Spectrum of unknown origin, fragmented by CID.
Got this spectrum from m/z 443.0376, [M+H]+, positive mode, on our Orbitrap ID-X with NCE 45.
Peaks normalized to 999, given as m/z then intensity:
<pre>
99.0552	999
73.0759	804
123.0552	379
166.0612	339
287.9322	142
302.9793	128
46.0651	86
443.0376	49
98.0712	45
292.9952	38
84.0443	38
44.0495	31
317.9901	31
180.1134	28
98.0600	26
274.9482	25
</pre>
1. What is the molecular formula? C16H16FIN4O2
2. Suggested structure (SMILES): CN(C)C=Nc1cc(=O)n(C2CC2)c(=O)n1-c1ccc(I)cc1F
